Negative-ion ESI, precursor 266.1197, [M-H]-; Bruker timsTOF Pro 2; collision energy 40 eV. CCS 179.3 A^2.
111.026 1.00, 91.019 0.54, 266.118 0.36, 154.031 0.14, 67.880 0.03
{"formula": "C14H18FNO3", "smiles": "O=C(NC1CCCCC1CO)c1ccc(F)c(O)c1"}
